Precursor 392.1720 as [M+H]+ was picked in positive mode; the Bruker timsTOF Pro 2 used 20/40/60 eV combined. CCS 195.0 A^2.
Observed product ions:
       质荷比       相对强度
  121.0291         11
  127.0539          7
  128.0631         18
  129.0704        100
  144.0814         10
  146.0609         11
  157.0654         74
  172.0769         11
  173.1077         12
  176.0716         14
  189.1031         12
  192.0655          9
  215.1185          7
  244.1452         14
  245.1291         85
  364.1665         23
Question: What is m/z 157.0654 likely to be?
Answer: C11H9O+
Question: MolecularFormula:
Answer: C21H21N5O3
Question: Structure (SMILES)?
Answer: NC(=O)Cc1cccc2c1CCN(C(=O)CCn1nnc3ccccc3c1=O)C2
